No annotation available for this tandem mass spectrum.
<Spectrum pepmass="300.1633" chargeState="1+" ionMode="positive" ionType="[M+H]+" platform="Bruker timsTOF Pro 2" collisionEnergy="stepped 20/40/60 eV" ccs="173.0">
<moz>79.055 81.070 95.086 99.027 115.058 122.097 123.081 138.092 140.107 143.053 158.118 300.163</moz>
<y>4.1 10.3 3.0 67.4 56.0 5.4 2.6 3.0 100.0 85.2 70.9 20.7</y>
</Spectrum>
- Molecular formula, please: C15H25NO3S
- 2D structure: O=C(O)CCC1CCCCN1C(=O)CC1CCSCC1
